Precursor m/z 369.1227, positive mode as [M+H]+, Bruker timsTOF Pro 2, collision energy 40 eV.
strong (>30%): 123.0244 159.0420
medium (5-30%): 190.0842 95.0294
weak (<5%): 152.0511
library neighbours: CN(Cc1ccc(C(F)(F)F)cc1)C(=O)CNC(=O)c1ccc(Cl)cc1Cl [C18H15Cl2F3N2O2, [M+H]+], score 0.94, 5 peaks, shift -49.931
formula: C18H16F4N2O2
fragments: 190.0842 C9H11F3N+, 159.0420 C8H6F3+, 152.0511 C8H7FNO+, 123.0244 C7H4FO+, 95.0294 C6H4F+
rdbe: 10
smiles: CN(Cc1ccc(C(F)(F)F)cc1)C(=O)CNC(=O)c1ccc(F)cc1
